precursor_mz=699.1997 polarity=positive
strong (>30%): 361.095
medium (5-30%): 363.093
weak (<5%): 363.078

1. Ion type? [2M+Na]+
2. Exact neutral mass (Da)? 338.1049
3. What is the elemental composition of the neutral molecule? C14H18N4O4S
4. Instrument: Bruker timsTOF Pro 2
5. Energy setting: 40 eV
6. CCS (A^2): 238.8
